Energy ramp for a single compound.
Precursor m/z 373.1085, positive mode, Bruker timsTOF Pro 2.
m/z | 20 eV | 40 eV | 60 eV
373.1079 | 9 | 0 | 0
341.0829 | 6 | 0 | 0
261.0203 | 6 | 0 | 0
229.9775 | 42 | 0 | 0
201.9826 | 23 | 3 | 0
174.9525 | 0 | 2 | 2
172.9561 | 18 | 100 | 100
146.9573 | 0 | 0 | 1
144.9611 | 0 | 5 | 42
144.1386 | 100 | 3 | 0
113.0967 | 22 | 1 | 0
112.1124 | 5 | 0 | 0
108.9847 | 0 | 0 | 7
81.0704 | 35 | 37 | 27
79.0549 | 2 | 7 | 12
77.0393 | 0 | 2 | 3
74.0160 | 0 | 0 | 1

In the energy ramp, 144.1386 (C8H18NO+) starts as the base peak and 172.9561 (C7H3Cl2O+) ends as it.
Adduct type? [M+H]+. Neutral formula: C17H22Cl2N2O3. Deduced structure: COC1CCC(N(C)C(=O)CNC(=O)c2ccc(Cl)c(Cl)c2)CC1. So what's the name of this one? 2-[(3,4-dichlorophenyl)formamido]-N-(4-methoxycyclohexyl)-N-methylacetamide.
